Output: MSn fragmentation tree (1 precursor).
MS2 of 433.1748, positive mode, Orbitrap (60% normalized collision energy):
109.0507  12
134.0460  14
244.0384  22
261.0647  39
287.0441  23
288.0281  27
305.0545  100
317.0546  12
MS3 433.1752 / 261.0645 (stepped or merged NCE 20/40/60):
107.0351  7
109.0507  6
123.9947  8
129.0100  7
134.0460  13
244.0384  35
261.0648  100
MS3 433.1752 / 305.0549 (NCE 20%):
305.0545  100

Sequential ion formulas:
C20H26ClN6O3+, minus C9H16O3 gives C11H10ClN6+
C20H26ClN6O3+, minus C8H16O gives C12H10ClN6O2+
adduct: [M+H]+
formula: C20H25ClN6O3
smiles: CC(C)C(CO)Nc1nc(Nc2ccc(C(=O)O)c(Cl)c2)c2ncn(C(C)C)c2n1
name: Purvalanol B
